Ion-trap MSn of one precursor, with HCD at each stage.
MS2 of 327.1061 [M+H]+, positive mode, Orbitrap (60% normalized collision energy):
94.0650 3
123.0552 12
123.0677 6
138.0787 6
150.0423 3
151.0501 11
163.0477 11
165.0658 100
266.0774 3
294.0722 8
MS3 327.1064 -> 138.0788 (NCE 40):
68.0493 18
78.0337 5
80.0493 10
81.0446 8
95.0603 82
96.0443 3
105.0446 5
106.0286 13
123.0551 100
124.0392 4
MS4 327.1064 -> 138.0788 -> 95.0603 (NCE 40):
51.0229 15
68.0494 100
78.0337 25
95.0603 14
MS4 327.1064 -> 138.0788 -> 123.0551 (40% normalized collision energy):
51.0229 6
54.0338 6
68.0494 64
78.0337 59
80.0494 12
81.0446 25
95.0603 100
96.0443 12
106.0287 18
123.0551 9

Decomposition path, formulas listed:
C14H14F3N4O2+ -(C7H4F3N2O)-> C7H10N2O+ -(C2H3O)-> C5H7N2+
C14H14F3N4O2+ -(C7H4F3N2O)-> C7H10N2O+ -(CH3)-> C6H7N2O+
Question: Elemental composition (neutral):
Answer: C14H13F3N4O2
Question: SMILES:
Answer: O=C(NCc1ccnc(OC)c1)c1cc(C(F)(F)F)nc(C)n1
